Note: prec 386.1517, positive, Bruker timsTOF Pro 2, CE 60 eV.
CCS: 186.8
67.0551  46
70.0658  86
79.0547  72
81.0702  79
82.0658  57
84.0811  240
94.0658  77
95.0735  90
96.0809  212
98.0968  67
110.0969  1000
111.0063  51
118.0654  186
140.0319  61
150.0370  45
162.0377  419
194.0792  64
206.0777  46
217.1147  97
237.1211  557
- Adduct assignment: [M+H]+
- Neutral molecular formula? C18H22F3N3OS
- Predicted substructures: amide; tertiary amine; benzene ring; piperidine; thiazole; trifluoromethyl
- Assigned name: 3,3,3-trifluoro-N-({1-[(5-methyl-1,3-benzothiazol-2-yl)methyl]piperidin-3-yl}methyl)propanamide
- What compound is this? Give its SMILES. Cc1ccc2sc(CN3CCCC(CNC(=O)CC(F)(F)F)C3)nc2c1
